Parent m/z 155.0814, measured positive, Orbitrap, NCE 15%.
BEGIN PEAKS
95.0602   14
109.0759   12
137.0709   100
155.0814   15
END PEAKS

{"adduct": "[M+H]+", "formula": "C7H10N2O2", "smiles": "C(Cc1ccn(C)n1)C(=O)O"}
